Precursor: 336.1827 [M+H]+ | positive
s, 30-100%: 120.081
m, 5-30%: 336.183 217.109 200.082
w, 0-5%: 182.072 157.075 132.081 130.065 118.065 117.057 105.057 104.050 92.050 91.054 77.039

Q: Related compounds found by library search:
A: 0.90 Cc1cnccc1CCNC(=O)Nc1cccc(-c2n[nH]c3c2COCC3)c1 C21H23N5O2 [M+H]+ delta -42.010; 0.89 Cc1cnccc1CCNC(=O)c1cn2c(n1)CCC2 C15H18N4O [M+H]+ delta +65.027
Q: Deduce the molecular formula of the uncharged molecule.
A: C19H21N5O
Q: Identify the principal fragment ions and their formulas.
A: 217.109 C11H13N4O+, 200.082 C11H10N3O+, 120.081 C8H10N+
Q: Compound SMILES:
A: Cc1cnccc1CCNC(=O)Nc1nn(C)cc1-c1ccccc1
Q: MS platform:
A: Bruker timsTOF Pro 2
Q: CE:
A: stepped 20/40/60 eV
Q: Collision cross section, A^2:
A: 186.7
